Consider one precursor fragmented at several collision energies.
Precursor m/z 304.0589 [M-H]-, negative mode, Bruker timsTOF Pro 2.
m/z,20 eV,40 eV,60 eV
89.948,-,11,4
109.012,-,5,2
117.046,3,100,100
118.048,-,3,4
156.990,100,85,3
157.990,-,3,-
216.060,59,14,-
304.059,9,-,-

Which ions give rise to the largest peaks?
156.990 C5H5N2S2-
Which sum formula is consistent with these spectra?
C14H15N3OS2
What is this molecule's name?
2-[(5-cyclopropyl-1,3,4-thiadiazol-2-yl)sulfanyl]-N-phenylpropanamide
Give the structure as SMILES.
CC(Sc1nnc(C2CC2)s1)C(=O)Nc1ccccc1
